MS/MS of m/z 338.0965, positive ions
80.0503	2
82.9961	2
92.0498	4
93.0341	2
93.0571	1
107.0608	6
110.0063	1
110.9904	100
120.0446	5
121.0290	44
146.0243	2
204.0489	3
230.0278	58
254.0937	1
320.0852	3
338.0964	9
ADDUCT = [M+H]+
FORMULA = C18H15N3O2S
SMILES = O=C(NCc1ccncc1)c1ccc(NC(=O)c2ccsc2)cc1
INSTRUMENT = Bruker timsTOF Pro 2
COLLISION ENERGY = 40 eV
CCS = 195.6
